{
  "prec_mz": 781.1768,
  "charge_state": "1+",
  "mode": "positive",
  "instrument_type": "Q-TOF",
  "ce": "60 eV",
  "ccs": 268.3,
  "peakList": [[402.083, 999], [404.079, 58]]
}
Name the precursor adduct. [2M+Na]+
Write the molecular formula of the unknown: C17H18ClN3O5
Structure, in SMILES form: O=C(c1cc(Cl)c2c(c1)OCCO2)N1CC(OC)CC1c1nnc(C)o1
